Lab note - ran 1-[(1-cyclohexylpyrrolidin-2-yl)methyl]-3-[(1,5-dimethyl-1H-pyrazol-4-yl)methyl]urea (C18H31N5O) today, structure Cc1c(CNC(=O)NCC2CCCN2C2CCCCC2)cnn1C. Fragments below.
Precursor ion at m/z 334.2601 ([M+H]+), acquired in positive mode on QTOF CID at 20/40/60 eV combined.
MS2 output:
Ion m/z | intensity | ion
---: | ---: | ---:
334.261 | 100 | C18H32N5O+
109.077 | 70 | C6H9N2+
209.166 | 15 | C12H21N2O+
183.186 | 15 | C11H23N2+
166.160 | 14 | C11H20N+
127.087 | 7 | C6H11N2O+
84.082 | 7 | C5H10N+
97.077 | 2 | C5H9N2+
